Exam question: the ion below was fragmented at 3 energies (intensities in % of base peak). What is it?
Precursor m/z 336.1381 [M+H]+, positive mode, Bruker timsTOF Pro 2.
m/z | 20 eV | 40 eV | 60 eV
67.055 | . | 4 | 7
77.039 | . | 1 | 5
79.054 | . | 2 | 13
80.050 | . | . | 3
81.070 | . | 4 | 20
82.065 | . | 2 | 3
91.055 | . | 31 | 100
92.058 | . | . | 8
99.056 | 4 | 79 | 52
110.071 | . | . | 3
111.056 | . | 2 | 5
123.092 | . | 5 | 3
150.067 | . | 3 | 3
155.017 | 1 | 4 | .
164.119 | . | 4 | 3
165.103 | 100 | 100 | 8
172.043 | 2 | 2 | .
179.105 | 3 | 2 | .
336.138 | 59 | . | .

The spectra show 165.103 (C9H13N2O+) as the strongest signal at low energy, with 91.055 (C7H7+) taking its place at high energy.
fragments: 165.103 C9H13N2O+; 99.056 C4H7N2O+; 91.055 C7H7+; 81.070 C6H9+; 79.054 C6H7+
formula: C16H21N3O3S
smiles: Cc1nnc(CC2CCC(NS(=O)(=O)c3ccccc3C)C2)o1
